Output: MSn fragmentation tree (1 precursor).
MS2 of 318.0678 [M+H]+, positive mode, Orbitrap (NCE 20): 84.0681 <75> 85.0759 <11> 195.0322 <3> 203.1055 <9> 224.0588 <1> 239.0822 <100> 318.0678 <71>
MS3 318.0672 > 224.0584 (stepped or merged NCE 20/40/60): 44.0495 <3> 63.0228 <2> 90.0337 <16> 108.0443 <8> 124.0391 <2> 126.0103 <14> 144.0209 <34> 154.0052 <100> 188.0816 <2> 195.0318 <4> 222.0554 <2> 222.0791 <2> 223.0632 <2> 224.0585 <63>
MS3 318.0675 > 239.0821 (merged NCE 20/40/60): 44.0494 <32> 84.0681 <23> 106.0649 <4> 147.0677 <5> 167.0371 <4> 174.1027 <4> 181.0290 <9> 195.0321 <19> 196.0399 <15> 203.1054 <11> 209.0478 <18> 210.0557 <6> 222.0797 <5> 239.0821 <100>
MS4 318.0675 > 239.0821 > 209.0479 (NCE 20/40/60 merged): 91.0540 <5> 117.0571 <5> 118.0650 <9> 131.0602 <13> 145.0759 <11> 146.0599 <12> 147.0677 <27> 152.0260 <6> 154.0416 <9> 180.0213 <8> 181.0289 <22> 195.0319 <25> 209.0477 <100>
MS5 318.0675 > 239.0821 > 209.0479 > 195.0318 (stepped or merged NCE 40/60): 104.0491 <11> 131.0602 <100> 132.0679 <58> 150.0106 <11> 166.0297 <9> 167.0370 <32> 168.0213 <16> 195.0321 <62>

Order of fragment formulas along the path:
C12H17ClN3O3S+ -(C2H6O2S)-> C10H11ClN3O+
C12H17ClN3O3S+ -(CH3O2S)-> C11H14ClN3O+ -(CH4N)-> C10H10ClN2O+ -(CH2)-> C9H8ClN2O+
- what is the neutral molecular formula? C12H16ClN3O3S
- So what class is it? Benzenoids > Benzene and substituted derivatives > Sulfanilides
- Output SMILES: Cc1c(OCC2=NCCN2)ccc(Cl)c1NS(C)(=O)=O
- What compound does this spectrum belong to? Dabuzalgron
